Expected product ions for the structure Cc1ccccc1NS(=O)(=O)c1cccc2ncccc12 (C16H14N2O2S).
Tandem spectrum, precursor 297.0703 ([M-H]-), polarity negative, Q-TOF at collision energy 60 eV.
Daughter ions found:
strong (>30%): 106.066 128.051
medium (5-30%): 144.047
weak (<5%): 217.076 231.092
